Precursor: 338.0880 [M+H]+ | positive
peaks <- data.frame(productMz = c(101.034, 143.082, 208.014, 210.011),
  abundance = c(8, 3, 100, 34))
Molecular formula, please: C13H15ClF3N3O2
SMILES: CC(C)NC(=O)NC(=O)CNc1ccc(Cl)c(C(F)(F)F)c1
Instrument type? Bruker timsTOF Pro 2
Collision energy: 40 eV
Collision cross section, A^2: 168.6
